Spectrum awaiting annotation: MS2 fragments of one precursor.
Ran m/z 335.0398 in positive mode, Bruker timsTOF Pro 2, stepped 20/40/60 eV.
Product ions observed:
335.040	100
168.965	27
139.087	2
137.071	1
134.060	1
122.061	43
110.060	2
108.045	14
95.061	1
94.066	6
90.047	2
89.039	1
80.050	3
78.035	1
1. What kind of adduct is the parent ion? [M+H]+
2. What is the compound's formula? C15H15BrN2O2
3. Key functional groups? amide; methoxy; benzene ring; pyridine; aryl bromide
4. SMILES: COc1ccc(CNC(=O)Cc2ccccc2Br)cn1
